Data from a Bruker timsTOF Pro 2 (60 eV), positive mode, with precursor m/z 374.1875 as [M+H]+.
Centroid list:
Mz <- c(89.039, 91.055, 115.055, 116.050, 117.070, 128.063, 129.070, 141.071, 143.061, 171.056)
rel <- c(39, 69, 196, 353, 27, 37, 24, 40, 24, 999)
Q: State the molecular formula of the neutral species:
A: C23H23N3O2
Q: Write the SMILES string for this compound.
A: O=C(c1cc(-c2ccccc2)[nH]n1)N1CC(c2ccccc2)C2COCCC21
